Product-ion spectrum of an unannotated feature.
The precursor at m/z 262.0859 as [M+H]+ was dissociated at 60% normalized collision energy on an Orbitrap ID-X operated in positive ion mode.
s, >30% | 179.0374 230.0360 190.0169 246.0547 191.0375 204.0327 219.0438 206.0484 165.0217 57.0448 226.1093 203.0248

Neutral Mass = 261.0781
Precursor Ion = C12H13ClN5+
Fragments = 246.0547 C11H9ClN5+; 230.0360 C11H7ClN4+; 165.0217 C8H6ClN2+
Formula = C12H12ClN5
Rdbe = 9
Groups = aniline nitrogen, benzene ring, imidazole, pyrazole, aryl chloride
Smiles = Cn1ncc(-c2nc3cc(Cl)ccc3n2C)c1N
Name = 4-(5-chloro-1-methyl-1H-1,3-benzodiazol-2-yl)-1-methyl-1H-pyrazol-5-amine
